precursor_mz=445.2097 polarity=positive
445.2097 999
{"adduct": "[M+H]+", "neutral_mass": "444.2022", "formula": "C23H24N8O2", "instrument": "Orbitrap ID-X", "collision_energy": "15% (normalized)"}
